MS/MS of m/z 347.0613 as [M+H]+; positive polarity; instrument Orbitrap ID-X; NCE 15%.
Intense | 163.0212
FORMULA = C17H15ClN2O2S
PRECURSOR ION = C17H16ClN2O2S+
GROUPS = urea; benzene ring; furan; thiophene; aryl chloride
SMILES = O=C(NCc1ccc(Cl)cc1)NCc1ccc(-c2ccsc2)o1
